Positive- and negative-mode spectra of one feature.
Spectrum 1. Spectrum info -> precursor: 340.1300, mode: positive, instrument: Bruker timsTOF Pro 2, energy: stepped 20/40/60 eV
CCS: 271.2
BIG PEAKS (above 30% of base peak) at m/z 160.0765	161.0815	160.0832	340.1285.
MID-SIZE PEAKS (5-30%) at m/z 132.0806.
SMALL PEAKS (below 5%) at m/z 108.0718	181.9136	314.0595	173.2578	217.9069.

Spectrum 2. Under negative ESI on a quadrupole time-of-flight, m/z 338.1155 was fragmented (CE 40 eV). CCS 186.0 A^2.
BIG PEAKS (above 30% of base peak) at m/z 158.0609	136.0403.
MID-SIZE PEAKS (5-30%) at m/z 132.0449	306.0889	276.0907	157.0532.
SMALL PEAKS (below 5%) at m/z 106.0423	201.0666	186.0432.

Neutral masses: 339.1227 from 340.1300 as [M+H]+; 339.1228 from 338.1155 as [M-H]-.
FORMULA	C18H17N3O4
FRAGMENTS	from the [M+H]+ precursor, 160.0765 C10H10NO+, 132.0806 C9H10N+
SMILES	Cc1cc([N+](=O)[O-])ccc1C(=O)NC(C)c1ccc2c(c1)CC(=O)N2
